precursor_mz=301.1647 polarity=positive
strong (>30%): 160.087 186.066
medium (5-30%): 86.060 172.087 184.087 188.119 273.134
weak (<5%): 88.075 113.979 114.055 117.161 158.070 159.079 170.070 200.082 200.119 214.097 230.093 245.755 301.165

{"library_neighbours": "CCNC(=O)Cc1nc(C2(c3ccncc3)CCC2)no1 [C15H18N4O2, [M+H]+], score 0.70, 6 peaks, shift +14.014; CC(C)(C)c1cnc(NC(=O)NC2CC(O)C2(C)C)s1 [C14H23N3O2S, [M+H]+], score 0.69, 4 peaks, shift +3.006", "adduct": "[M+H]+", "candidate_formulas": "C16H28OS2 (-2.4 ppm), C16H20N4O2 (-4.0 ppm), C10H26Cl2N6 (-7.3 ppm), C11H20N6O4 (+9.4 ppm); 27 CHNOPSFCl formulas within 10 ppm", "formula": "C16H20N4O2", "fragments": "273.134 C14H17N4O2+, 186.066 C10H8N3O+, 160.087 C9H10N3+", "smiles": "O=C(Nc1ccc2[nH]c(C3CCC3)nc2c1)C1CNCCO1", "name": "N-(2-cyclobutyl-1H-1,3-benzodiazol-5-yl)morpholine-2-carboxamide", "instrument": "Bruker timsTOF Pro 2", "collision_energy": "40 eV", "ccs": "255.7"}
